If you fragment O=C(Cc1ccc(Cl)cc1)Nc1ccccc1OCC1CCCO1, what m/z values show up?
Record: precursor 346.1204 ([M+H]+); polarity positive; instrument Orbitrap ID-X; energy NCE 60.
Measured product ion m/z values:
> (41.0384 0.03) = C3H5+
> (43.0177 0.44) = C2H3O+
> (55.0539 0.04) = C4H7+
> (57.0332 0.04) = C3H5O+
> (57.0696 0.31) = C4H9+
> (65.0383 0.02) = C5H5+
> (67.0539 0.52) = C5H7+
> (85.0644 0.54) = C5H9O+
> (108.0440 0.05) = C6H6NO+
> (110.0596 0.16) = C6H8NO+
> (122.0598 0.02) = C7H8NO+
> (125.0148 1.00) = C7H6Cl+
> (134.0596 0.10) = C8H8NO+
> (176.1068 0.13) = C11H14NO+
> (194.1169 0.03) = C11H16NO2+
